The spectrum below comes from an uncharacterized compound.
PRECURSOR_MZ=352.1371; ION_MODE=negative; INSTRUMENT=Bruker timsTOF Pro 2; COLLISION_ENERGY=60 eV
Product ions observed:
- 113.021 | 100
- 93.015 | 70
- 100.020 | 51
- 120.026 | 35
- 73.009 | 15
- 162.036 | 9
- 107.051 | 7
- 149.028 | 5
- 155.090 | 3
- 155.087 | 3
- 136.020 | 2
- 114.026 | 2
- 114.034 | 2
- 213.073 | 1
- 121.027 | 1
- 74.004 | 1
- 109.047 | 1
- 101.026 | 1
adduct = [M-H]-
formula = C18H21F2NO4
smiles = O=C(O)CCN(Cc1cccc(F)c1F)C(=O)C1CC12CCOCC2
